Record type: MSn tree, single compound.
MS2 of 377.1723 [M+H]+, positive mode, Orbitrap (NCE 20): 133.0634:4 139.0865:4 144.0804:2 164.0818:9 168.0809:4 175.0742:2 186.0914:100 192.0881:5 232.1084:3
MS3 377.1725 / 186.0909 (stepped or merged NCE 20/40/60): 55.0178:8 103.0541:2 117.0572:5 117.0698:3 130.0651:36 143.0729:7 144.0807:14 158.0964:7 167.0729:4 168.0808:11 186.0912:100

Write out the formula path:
C20H21N6O2+, minus C8H9N5O gives C12H12NO+
formula: C20H20N6O2
smiles: O(C)c1ccc(NC(=O)CCCc2c[nH]c3ccccc23)cc1-n1cnnn1
